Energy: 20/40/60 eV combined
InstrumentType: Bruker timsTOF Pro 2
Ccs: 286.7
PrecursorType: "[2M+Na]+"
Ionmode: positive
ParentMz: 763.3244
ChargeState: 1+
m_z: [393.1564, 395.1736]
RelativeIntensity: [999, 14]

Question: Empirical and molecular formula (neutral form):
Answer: C24H22N2O2
Question: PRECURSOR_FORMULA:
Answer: C48H44N4NaO4+
